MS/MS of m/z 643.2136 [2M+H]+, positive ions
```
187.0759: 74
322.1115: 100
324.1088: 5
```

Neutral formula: C16H19NO4S
Identify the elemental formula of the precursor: C32H39N2O8S2+
Assigned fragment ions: 322.1115 C16H20NO4S+, 187.0759 C12H11O2+
Structure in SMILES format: Cc1ccc(C)c2c(C)c(C(=O)N3CC(S(C)(=O)=O)C3)oc12
Any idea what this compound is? 3-methanesulfonyl-1-(3,4,7-trimethyl-1-benzofuran-2-carbonyl)azetidine
Instrument: Bruker timsTOF Pro 2
Which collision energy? 40 eV
Collision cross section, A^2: 239.9
